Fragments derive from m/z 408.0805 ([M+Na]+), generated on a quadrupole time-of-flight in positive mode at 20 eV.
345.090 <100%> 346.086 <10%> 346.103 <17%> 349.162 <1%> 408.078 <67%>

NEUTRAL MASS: 385.0919
FORMULA: C19H19N3O2S2
FRAGMENTS: 345.090 C18H16N3NaOS+
GROUPS: amide, benzene ring
SMILES: Cc1ccc(-c2nnc(NC(=O)c3cccc(CS(C)=O)c3)s2)c(C)c1
